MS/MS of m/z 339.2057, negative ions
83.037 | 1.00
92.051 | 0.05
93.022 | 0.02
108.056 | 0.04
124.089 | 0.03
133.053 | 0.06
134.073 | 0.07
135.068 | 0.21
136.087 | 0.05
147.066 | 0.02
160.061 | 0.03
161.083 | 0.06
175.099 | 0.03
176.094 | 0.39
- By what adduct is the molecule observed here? [M-H]-
- Formula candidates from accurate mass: C17H24N8 (+1.7 ppm), C16H29ClN6 (-3.7 ppm), C11H26F2N8O2 (-5.0 ppm), C14H30F2N4OS (+6.3 ppm), C13H30ClFN6O (-7.0 ppm); 27 CHNOPSFCl formulas within 10 ppm
- Best-fit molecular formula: C17H24N8
- Which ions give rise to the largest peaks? 176.094 C8H10N5-, 161.083 C8H9N4-, 135.068 C6H7N4-, 134.073 C7H8N3-, 133.053 C6H5N4-
- Substructure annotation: pyrimidine
- Give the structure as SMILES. CCCc1cc(NC2CCc3nc(C(C)C)nn3C2)n2ncnc2n1
- MS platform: Bruker timsTOF Pro 2
- CE: 60 eV
- CCS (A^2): 195.5
